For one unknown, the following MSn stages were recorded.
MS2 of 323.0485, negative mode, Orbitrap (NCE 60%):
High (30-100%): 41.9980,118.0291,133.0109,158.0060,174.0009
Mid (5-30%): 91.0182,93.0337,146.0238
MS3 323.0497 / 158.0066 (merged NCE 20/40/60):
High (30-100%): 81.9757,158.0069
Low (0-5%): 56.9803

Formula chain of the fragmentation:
C17H11N2O3S-, minus C8H7NO3 gives C9H4NS-
- Adduct: [M-H]-
- What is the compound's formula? C17H12N2O3S
- Enter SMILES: c1cc(C=NNC(=O)c2csc3ccccc23)cc2c1OCO2
